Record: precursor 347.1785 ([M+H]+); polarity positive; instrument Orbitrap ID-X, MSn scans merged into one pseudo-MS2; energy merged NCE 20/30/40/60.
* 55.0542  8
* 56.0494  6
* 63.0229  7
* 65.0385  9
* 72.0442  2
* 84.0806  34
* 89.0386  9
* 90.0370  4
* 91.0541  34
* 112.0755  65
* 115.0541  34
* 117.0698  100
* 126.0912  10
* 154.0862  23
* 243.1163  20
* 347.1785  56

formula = C19H26N2O2S
fragments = 117.0698 C9H9+; 115.0541 C9H7+; 112.0755 C6H10NO+
rdbe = 8
smiles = CC(=O)N1CCC(C(=O)N2CCSC(c3ccccc3)CC2)CC1
